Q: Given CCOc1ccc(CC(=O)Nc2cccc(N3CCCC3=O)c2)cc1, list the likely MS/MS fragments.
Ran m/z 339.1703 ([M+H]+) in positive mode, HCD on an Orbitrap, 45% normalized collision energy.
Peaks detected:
69.0331:22 92.0491:20 107.0488:350 135.0802:348 159.0915:58 160.0755:30 177.1022:999
